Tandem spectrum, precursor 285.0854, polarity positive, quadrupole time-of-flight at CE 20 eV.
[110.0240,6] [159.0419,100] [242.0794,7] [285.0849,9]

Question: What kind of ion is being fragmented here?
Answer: [M+H]+
Question: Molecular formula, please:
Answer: C13H11F3N2O2
Question: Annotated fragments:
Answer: 159.0419 C8H6F3+; 110.0240 C5H4NO2+
Question: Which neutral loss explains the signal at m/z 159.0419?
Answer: C5H6N2O2
Question: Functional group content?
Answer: amide, benzene ring, trifluoromethyl
Question: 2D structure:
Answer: Cc1nc(C(=O)NCc2ccc(C(F)(F)F)cc2)co1
